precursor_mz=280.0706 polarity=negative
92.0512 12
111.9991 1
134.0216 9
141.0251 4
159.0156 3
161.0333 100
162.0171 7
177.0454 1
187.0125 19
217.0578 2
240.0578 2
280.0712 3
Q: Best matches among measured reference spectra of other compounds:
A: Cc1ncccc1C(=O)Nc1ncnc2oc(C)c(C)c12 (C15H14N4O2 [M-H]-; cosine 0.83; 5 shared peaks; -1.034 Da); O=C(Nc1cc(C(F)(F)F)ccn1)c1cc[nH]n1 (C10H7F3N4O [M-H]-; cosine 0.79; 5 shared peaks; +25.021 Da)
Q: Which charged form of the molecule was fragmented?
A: [M-H]-
Q: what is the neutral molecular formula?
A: C13H10F3N3O
Q: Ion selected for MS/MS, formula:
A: C13H9F3N3O-
Q: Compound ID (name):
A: 2-methyl-N-[4-(trifluoromethyl)pyridin-2-yl]pyridine-3-carboxamide
Q: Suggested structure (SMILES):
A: Cc1ncccc1C(=O)Nc1cc(C(F)(F)F)ccn1
Q: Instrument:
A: Bruker timsTOF Pro 2
Q: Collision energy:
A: 40 eV
Q: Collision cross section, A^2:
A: 158.6
